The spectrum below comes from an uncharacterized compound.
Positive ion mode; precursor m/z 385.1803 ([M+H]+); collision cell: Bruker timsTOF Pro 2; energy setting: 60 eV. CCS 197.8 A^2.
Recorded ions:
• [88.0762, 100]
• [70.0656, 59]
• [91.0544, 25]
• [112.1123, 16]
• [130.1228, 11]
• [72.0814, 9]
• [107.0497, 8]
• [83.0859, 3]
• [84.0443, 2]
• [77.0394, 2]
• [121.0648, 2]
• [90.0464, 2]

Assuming [M+H]+, what neutral mass results? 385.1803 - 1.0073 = 384.1730 Da.
89 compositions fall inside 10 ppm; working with C18H28N2O5S (+2.9 ppm; RDBE 6).
Candidate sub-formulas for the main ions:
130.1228 C7H16NO+, loss of C11H13NO4S
112.1123 C7H14N+, loss of C11H15NO5S
91.0544 C7H7+, loss of C11H22N2O5S; benzyl/tropylium
88.0762 C4H10NO+, loss of C14H19NO4S
72.0814 C4H10N+, loss of C14H19NO5S
70.0656 C4H8N+, loss of C14H21NO5S
Substructure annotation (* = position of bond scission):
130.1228 *N1CCC(C)OC(C)C1
91.0544 *Cc1ccc(*)cc1
Conclusion: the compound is COCCS(=O)(=O)c1ccc(CNC(=O)N2CCC(C)OC(C)C2)cc1, formula C18H28N2O5S.
